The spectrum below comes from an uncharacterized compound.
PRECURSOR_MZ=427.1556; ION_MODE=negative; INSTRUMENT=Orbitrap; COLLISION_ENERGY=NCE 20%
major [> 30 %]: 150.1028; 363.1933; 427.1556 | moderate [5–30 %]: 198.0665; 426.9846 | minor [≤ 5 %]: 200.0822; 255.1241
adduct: [M-H]-
neutral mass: 428.1631
precursor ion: C20H23N6O3S-
formula: C20H24N6O3S
rdbe: 12
groups: methoxy; sulfonamide; benzene ring; pyrazole
smiles: c1ccc(-c2ccc(N3CC(N(C)S(=O)(=O)c4c(C)n[nH]c4C)C3)nn2)c(OC)c1
